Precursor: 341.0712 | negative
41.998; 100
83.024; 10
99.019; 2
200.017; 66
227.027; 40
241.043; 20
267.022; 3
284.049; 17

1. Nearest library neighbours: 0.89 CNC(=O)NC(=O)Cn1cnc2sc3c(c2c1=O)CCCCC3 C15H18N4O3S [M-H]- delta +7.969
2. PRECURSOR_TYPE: [M-H]-
3. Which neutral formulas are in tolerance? C16H14N4O3S (-0.5 ppm), C12H18F3N2O2PS (+1.8 ppm), C10H17Cl2FN6O2 (+3.1 ppm); 51 CHNOPSFCl formulas within 5 ppm
4. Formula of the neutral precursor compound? C16H14N4O3S
5. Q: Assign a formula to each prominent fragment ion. 284.049 C14H10N3O2S-; 241.043 C13H9N2OS-; 227.027 C12H7N2OS-; 83.024 C3H3N2O-; 41.998 CNO-
6. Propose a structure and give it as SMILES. CNC(=O)NC(=O)Cn1cnc2sc(-c3ccccc3)cc2c1=O
7. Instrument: Orbitrap ID-X
8. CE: NCE 30%
